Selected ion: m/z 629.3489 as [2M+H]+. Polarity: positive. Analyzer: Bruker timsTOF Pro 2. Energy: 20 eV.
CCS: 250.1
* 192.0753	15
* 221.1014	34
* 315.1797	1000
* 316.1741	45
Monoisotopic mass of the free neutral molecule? 314.1718
Assigned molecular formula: C15H21F3N4
Which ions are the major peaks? 315.1797 C15H22F3N4+; 221.1014 C8H12F3N4+
Resolved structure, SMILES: FC(F)(F)C1CCc2nnc(CNC3CCCC34CC4)n2C1
